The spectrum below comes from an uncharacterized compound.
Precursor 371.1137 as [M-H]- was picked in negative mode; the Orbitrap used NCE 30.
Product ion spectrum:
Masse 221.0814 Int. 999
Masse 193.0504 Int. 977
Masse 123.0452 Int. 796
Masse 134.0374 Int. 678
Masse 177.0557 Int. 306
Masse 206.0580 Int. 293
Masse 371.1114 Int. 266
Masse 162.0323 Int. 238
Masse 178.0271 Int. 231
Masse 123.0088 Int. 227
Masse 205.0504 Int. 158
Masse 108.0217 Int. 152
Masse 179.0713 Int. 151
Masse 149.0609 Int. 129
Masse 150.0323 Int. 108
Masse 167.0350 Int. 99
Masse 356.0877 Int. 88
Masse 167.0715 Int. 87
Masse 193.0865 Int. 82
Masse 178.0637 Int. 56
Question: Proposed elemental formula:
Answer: C20H20O7
Question: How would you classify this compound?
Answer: Lignans, neolignans and related compounds / Dibenzylbutane lignans
Question: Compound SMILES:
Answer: COc1cc(C(=O)C2(C)OC2(C)C(=O)c2ccc(O)c(OC)c2)ccc1O
Question: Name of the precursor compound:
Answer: [3-(4-hydroxy-3-methoxybenzoyl)-2,3-dimethyloxiran-2-yl]-(4-hydroxy-3-methoxyphenyl)methanone
